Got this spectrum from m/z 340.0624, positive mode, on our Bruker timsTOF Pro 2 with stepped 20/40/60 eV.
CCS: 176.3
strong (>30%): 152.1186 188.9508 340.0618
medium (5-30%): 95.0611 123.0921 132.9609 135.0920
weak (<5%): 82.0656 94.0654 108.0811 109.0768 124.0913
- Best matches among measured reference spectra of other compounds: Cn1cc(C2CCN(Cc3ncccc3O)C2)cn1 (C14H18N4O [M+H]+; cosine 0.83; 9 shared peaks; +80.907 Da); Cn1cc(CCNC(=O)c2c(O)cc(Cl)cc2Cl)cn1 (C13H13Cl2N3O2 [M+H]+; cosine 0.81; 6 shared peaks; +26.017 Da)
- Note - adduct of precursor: [M+H]+
- what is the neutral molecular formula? C15H15Cl2N3O2
- Peak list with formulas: 188.9508 C7H3Cl2O2+, 152.1186 C8H14N3+, 123.0921 C7H11N2+
- Enter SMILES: Cn1cc(C2CCN(C(=O)c3c(O)cc(Cl)cc3Cl)C2)cn1
